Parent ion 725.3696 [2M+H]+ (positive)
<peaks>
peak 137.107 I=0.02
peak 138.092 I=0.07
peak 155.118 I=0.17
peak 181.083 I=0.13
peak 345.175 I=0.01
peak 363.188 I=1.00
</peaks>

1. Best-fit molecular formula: C20H24F2N2O2
2. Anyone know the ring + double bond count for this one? 9
3. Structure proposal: O=C1CCC(NC(=O)C2(c3cc(F)cc(F)c3)CCCC2)C2(CCC2)N1
4. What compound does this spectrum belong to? 1-(3,5-difluorophenyl)-N-{6-oxo-5-azaspiro[3.5]nonan-9-yl}cyclopentane-1-carboxamide
5. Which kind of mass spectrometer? Bruker timsTOF Pro 2
6. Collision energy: 40 eV
7. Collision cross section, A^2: 264.6
